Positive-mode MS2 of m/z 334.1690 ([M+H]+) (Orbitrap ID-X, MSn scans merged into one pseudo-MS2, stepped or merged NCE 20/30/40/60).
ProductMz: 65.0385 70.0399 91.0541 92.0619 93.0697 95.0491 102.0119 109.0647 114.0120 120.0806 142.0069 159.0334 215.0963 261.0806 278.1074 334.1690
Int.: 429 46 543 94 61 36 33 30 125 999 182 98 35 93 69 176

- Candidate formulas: C15H25ClFN3O2 (-0.6 ppm), C16H23N5OS (-1.8 ppm), C10H22F3N5O4 (-2.0 ppm), C11H26F2N3O4P (-3.5 ppm), C12H26ClF2N3O3 (-4.1 ppm); 17 CHNOPSFCl formulas within 5 ppm
- Neutral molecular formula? C16H23N5OS
- Fragment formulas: 278.1074 C12H16N5OS+; 261.0806 C12H13N4OS+; 159.0334 C4H7N4OS+; 142.0069 C4H4N3OS+; 120.0806 C8H10N+; 114.0120 C3H4N3S+; 92.0619 C7H8+; 91.0541 C7H7+
- Key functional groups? amide, thioether, benzene ring
- Resolved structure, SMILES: Cc1ccc(CNn2cnnc2SCC(=O)NC(C)(C)C)cc1
